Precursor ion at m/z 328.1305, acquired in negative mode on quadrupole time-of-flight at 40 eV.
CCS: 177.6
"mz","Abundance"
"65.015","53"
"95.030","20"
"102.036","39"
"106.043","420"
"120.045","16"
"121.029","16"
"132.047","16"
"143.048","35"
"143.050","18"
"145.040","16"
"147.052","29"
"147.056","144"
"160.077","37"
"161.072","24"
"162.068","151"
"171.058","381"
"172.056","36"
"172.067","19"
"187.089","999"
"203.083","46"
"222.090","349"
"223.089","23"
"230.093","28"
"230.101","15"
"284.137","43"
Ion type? [M-H]-. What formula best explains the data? C17H19N3O4. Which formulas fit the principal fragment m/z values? 187.089 C11H11N2O-, 171.058 C10H7N2O-, 106.043 C5H4N3-. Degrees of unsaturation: 10. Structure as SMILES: COc1ccc(Cn2cc(C(=O)N3CCC(C(=O)O)C3)cn2)cc1. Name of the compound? 1-{1-[(4-methoxyphenyl)methyl]-1H-pyrazole-4-carbonyl}pyrrolidine-3-carboxylic acid.
